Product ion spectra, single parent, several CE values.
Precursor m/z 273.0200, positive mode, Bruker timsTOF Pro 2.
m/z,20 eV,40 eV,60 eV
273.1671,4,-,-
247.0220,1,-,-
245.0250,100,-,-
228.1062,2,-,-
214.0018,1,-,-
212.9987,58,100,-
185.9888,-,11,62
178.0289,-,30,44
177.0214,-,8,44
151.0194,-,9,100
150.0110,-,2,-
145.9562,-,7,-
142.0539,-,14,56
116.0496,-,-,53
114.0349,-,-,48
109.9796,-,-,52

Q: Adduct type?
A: [M+H-NH3]+
Q: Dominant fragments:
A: 245.0250 C10H11Cl2N2O+, 212.9987 C9H7Cl2N2+, 185.9888 C8H6Cl2N+, 178.0289 C9H7ClN2+, 177.0214 C9H6ClN2+, 109.9796 C5HClN+
Q: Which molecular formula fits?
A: C11H13Cl2N3O2
Q: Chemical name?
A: (2S,4S)-1-(3,5-dichloropyridin-2-yl)-4-methoxypyrrolidine-2-carboxamide
Q: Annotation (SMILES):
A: COC1CC(C(N)=O)N(c2ncc(Cl)cc2Cl)C1
